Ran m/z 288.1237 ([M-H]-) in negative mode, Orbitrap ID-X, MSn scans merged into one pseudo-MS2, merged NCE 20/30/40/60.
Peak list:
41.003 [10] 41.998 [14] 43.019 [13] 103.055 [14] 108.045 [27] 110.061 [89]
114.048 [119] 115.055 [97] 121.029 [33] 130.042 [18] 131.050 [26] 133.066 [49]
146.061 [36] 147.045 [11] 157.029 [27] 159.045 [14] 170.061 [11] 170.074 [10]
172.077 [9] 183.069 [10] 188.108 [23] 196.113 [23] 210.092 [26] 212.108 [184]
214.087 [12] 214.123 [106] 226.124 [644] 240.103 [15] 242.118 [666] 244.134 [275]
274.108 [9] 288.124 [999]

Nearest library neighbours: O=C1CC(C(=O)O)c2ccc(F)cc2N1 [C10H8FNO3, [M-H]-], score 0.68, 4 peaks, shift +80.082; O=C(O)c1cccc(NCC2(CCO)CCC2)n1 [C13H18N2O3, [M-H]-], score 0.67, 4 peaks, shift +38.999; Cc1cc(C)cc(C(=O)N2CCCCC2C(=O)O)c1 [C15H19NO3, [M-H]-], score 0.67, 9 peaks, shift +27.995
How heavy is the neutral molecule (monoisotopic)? 289.1314
Formulas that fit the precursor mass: C16H19NO4 (-1.5 ppm), C7H21FN5O4P (-1.9 ppm), C11H19F4NO3 (+3.0 ppm), C17H20FNS (+3.2 ppm); 13 CHNOPSFCl formulas within 5 ppm
What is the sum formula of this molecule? C16H19NO4
Main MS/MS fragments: 244.134 C15H18NO2-; 242.118 C15H16NO2-; 226.124 C15H16NO-; 212.108 C14H14NO-; 114.048 C9H6-
Deduced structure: C1(C(=O)O)CCCCN1C(=O)c1cccc2c1COCC2
